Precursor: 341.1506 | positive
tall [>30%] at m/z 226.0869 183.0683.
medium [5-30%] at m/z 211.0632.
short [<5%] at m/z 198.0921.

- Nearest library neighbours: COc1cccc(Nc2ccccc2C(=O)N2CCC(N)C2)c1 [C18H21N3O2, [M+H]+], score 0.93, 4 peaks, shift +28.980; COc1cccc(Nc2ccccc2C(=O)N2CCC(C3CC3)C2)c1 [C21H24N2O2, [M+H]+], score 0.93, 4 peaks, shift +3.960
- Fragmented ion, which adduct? [M+H]+
- Candidate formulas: C19H20N2O4 (+3.0 ppm), C11H24N4O6S (+4.9 ppm), C16H24N2O4S (-6.9 ppm), C14H18F2N6O2 (-7.7 ppm); 62 CHNOPSFCl formulas within 10 ppm
- Predicted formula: C19H20N2O4
- The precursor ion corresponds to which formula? C19H21N2O4+
- Key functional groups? carboxylic acid; amide; methoxy; aniline nitrogen; benzene ring; pyrrolidine
- Give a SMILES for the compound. COc1cccc(Nc2ccccc2C(=O)N2CCC(C(=O)O)C2)c1
- Instrument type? Bruker timsTOF Pro 2
- CE: 40 eV
- Collision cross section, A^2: 177.5
